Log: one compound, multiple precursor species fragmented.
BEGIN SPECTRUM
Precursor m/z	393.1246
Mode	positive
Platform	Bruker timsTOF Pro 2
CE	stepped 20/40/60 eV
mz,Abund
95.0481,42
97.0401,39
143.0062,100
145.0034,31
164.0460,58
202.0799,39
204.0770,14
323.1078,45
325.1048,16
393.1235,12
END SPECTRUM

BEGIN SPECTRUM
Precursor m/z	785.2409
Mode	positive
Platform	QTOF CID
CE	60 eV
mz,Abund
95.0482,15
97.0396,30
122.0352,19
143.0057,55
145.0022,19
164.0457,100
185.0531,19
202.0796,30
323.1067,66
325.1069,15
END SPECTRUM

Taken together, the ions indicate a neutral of 392.1173 from 393.1246 as [M+H]+, 392.1168 from 785.2409 as [2M+H]+.
Question: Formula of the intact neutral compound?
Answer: C17H18ClFN6O2
Question: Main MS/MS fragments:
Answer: from the [M+H]+ precursor, 202.0799 C10H14ClFN+, 97.0401 C4H5N2O+
Question: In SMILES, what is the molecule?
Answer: Cc1nc(Cn2cc(C(=O)NCC(C)(C)c3cccc(Cl)c3F)nn2)no1
